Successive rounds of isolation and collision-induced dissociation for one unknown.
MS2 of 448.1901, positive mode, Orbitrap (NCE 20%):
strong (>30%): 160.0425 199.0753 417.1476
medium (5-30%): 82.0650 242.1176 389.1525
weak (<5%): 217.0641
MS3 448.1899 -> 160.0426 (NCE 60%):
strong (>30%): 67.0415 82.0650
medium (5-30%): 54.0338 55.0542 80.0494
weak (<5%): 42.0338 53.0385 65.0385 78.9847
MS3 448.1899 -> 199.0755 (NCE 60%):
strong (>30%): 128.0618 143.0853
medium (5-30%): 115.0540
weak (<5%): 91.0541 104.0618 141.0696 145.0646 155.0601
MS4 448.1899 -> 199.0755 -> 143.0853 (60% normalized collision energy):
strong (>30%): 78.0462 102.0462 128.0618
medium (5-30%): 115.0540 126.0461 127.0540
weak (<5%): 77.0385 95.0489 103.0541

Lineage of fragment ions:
C22H30N3O5S+ -(C16H20N2O3)-> C6H10NO2S+
C22H30N3O5S+ -(C9H19N3O3S)-> C13H11O2+ -(C2O2)-> C11H11+
Note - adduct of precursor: [M+H]+. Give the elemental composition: C22H29N3O5S. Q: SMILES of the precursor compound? CCc1ccc(-c2ccc(C(=O)N(CC(=O)NC)CC3CCN(S(C)(=O)=O)C3)o2)cc1.
